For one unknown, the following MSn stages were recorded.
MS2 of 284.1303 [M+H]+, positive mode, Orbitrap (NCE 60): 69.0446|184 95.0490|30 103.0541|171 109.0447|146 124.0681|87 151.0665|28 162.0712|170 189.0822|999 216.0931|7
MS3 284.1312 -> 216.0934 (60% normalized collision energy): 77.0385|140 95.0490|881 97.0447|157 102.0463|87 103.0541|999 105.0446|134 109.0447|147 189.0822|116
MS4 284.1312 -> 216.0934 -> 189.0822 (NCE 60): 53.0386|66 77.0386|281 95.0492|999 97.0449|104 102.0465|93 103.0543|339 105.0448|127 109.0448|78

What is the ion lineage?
C15H15FN5+ -(C3H4N2)-> C12H11FN3+ -(CHN)-> C11H10FN2+
{"formula": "C15H14FN5", "smiles": "CCc1cc(Nc2cc(-n3ccnc3)ncn2)ccc1F"}
